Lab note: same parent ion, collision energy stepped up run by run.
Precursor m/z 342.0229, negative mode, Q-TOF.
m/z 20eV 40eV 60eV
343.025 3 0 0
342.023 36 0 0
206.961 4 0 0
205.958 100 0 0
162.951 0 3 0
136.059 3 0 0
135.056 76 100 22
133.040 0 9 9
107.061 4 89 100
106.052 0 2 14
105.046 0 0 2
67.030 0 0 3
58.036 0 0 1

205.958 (C7H3Cl2FNO-) is most intense at low collision energy but is overtaken by 107.061 (C6H7N2-) at high collision energy.
1. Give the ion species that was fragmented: [M-H]-
2. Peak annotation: 205.958 C7H3Cl2FNO-; 135.056 C7H7N2O-; 107.061 C6H7N2-; 106.052 C6H6N2-
3. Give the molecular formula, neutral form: C14H12Cl2FN3O2
4. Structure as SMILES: O=C(NC1(c2ncc[nH]2)CCOC1)c1cc(F)c(Cl)cc1Cl
5. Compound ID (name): 2,4-dichloro-5-fluoro-N-[3-(1H-imidazol-2-yl)oxolan-3-yl]benzamide
